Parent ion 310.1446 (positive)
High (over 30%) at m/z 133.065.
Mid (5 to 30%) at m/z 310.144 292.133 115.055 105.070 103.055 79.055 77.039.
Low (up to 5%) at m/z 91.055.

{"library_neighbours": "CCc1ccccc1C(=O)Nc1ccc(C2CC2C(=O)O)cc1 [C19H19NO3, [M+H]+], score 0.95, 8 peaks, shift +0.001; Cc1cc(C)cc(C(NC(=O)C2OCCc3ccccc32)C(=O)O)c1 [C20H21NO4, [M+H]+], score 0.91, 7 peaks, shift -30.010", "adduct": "[M+H]+", "neutral_mass": "309.1365", "formula": "C19H19NO3", "precursor_ion": "C19H20NO3+", "fragments": "133.065 C9H9O+; 105.070 C8H9+; 103.055 C8H7+; 79.055 C6H7+; 77.039 C6H5+", "smiles": "CCc1ccccc1C(=O)N1CCc2cccc(C(=O)O)c2C1", "instrument": "Bruker timsTOF Pro 2", "collision_energy": "20/40/60 eV combined", "ccs": "169.2"}
